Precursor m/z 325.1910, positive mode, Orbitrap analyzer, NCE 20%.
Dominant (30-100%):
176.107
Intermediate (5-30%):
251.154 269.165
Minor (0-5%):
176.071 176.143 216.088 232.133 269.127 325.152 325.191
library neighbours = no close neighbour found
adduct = [M+H]+
neutral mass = 324.1838
candidate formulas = C20H24N2O2 (-0.2 ppm), C12H26ClFN6O (-1.1 ppm), C15H27F3N2S (-3.0 ppm), C17H25FN2O3 (-3.7 ppm); 13 CHNOPSFCl formulas within 5 ppm
formula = C20H24N2O2
fragments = 269.165 C17H21N2O+; 251.154 C17H19N2+; 176.107 C11H14NO+
smiles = CCC(=O)N(CCN(C(=O)CC)c1ccccc1)c1ccccc1
